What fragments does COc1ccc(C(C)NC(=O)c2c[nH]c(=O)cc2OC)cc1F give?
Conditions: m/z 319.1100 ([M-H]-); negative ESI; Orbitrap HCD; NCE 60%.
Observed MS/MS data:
Strong (> 30 %): 81.0215, 109.0165, 124.0399 | Medium (5–30 %): 41.9981, 65.9980, 118.0294, 122.0243, 137.0113, 138.0356, 143.0245, 154.0140 | Weak (≤ 5 %): 93.0340, 100.0186, 135.0195, 136.0033, 165.0299
